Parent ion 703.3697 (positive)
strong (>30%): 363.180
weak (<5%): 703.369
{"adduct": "[2M+Na]+", "formula": "C19H24N4O2", "fragments": "363.180 C19H24N4NaO2+", "instrument": "Bruker timsTOF Pro 2", "collision_energy": "20 eV", "ccs": "261.6"}
